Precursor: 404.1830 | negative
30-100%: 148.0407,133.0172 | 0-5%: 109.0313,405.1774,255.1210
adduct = [M+HCOO]-
candidate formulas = C19H25N3O4 (+0.8 ppm), C12H22F5N7 (-2.5 ppm), C11H30ClN7O2S (-6.2 ppm), C15H29N5OS2 (+9.6 ppm); 50 CHNOPSFCl formulas within 10 ppm
formula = C19H25N3O4
fragments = 148.0407 C8H6NO2-, 133.0172 C7H3NO2-
smiles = COc1cc(C#N)ccc1OCCCC(=O)NCC(=O)N1CCCCC1
instrument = Bruker timsTOF Pro 2
collision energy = 20/40/60 eV combined
ccs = 197.8
